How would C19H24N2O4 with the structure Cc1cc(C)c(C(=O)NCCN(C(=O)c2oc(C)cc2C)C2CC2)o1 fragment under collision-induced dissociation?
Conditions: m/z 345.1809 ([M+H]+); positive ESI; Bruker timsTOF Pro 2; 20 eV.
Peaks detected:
84.0809 ... 88
123.0446 ... 1000
165.1028 ... 21
166.0871 ... 584
193.0982 ... 29
205.1345 ... 636
206.1182 ... 247
219.1020 ... 48
249.1239 ... 140
287.1402 ... 34
327.1705 ... 59
345.1813 ... 112
CCS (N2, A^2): 185.7
